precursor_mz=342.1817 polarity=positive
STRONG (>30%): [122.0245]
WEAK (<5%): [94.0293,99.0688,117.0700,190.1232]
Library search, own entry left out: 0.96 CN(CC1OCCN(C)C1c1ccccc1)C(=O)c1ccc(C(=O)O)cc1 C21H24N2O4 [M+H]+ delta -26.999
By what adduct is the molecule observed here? [M+H]+
Monoisotopic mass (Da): 341.1739
What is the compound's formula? C19H23N3O3
Assign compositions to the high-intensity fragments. 190.1232 C12H16NO+, 122.0245 C6H4NO2+, 99.0688 C5H9NO+, 94.0293 C5H4NO+
Lost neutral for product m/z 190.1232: C7H8N2O2
What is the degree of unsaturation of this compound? 10
Enter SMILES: CN(CC1OCCN(C)C1c1ccccc1)C(=O)c1ccc(O)nc1
Instrument: Bruker timsTOF Pro 2
Collision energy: 40 eV
Collision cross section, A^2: 184.9
